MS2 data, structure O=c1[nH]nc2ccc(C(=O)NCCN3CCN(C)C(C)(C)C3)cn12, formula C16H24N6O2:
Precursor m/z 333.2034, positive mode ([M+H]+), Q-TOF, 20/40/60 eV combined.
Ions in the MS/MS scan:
strong (>30%): 205.0730 333.2044
medium (5-30%): 106.0295 134.0359 149.0719 162.0306
weak (<5%): 78.0347 129.1395 163.0758 276.1463
